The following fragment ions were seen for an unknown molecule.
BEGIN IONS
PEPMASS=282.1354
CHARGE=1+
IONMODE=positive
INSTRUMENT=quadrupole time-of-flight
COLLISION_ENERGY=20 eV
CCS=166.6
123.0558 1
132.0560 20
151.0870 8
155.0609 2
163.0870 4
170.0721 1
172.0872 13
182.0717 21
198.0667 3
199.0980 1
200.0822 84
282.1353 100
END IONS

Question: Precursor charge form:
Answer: [M+H]+
Question: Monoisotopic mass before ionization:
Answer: 281.1277
Question: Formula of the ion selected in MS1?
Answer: C15H16N5O+
Question: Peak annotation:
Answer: 200.0822 C11H10N3O+; 172.0872 C10H10N3+; 163.0870 C9H11N2O+; 151.0870 C8H11N2O+; 132.0560 C7H6N3+
Question: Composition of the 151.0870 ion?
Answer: C8H11N2O+
Question: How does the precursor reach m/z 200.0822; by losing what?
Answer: C4H6N2
Question: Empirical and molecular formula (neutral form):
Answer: C15H15N5O
Question: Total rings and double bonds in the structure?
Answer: 11
Question: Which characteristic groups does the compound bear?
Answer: aniline nitrogen, nitrile, pyridine, pyrrolidine
Question: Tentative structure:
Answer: o1nc(C2CC2)nc1C1CCN(c2ncccc2C#N)C1
